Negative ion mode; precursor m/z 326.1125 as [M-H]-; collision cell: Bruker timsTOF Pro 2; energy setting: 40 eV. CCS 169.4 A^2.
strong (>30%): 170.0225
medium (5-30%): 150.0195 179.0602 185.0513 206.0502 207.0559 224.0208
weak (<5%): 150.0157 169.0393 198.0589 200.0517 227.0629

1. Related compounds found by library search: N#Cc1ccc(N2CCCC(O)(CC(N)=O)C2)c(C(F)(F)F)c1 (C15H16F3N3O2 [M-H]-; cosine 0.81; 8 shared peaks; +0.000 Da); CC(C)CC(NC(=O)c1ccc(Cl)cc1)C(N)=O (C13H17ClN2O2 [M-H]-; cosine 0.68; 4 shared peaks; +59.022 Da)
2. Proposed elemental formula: C15H16F3N3O2
3. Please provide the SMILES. C1(O)(CC(N)=O)CCCN(c2ccc(C(F)(F)F)c(C#N)c2)C1
